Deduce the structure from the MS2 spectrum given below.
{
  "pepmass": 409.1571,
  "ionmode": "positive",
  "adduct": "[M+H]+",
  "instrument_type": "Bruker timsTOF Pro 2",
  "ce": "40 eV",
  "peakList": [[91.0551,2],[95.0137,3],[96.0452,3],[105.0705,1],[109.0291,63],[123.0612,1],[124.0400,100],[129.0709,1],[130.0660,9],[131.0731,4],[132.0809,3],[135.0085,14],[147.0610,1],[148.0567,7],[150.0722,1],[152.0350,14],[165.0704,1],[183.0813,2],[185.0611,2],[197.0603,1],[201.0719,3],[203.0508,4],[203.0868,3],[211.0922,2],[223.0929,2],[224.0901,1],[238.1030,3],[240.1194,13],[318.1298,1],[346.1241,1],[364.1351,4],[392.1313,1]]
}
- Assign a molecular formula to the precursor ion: C23H22FN2O4+
- Identify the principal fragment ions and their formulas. 240.1194 C16H15FN+; 148.0567 C9H7FN+; 131.0731 C9H9N+
- Precursor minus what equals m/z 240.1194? C7H7NO4
- Molecular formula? C23H21FN2O4
- Rings/DBs: 14
- Resolved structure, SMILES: NC(=O)Cc1occc1C(=O)N1CC(c2ccccc2)OC(c2ccc(F)cc2)C1
